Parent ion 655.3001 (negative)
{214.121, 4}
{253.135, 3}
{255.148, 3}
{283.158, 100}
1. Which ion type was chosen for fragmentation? [2M-H]-
2. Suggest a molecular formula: C17H20N4O3
3. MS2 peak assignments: 283.158 C16H19N4O-
4. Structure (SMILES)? Cc1ccc(C(=O)N2CCCC(n3cc(C(=O)O)nn3)C2)cc1C
5. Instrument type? Bruker timsTOF Pro 2
6. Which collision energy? 40 eV
7. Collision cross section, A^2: 245.9
